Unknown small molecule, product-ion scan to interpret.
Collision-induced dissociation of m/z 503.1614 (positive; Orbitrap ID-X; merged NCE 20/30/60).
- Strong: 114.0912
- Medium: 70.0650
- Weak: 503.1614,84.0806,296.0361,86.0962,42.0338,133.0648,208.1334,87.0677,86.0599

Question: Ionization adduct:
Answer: [M+H]+
Question: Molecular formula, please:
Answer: C25H28Cl2N4O3
Question: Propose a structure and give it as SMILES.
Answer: CCCC(NC(=O)C(C#N)=Cc1nc(Cl)ccc1Cl)c1ccc(OCCN2CCOCC2)cc1
